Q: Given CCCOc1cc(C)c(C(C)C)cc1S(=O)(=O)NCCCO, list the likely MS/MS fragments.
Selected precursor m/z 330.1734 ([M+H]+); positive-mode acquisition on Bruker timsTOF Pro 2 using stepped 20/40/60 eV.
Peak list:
(197.0640, 100)(C10H13O2S+) (182.0405, 22)(C9H10O2S+) (105.0711, 19) (330.1749, 18)(C16H28NO4S+) (120.0941, 12)(C9H12+) (288.1276, 12)(C13H22NO4S+) (193.0695, 11)(C11H13OS+) (255.1063, 10)(C13H19O3S+) (181.0694, 9)(C10H13OS+) (149.0967, 9)(C10H13O+) (121.0658, 9) (91.0555, 8)(C7H7+) (195.0482, 7)(C10H11O2S+) (119.0866, 7)(C9H11+) (133.0655, 7) (134.0733, 7)
Ion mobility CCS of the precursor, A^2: 181.2
